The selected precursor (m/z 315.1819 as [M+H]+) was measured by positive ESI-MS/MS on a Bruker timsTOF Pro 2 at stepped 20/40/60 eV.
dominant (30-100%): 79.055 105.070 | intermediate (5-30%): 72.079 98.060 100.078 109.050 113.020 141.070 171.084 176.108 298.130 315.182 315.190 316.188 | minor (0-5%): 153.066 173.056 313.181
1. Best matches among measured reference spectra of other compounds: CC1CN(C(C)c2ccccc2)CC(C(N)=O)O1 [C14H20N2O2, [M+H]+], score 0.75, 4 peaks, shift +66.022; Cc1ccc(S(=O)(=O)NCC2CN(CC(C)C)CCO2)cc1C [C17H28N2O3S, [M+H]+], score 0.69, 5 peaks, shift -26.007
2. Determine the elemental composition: C17H22N4O2
3. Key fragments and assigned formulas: 109.050 C4H5N4+, 105.070 C8H9+, 98.060 C5H8NO+, 79.055 C6H7+, 72.079 C4H10N+
4. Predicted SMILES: Cc1cccc(Cn2[nH]ccc2=NC(=O)CN2CCOCC2)c1
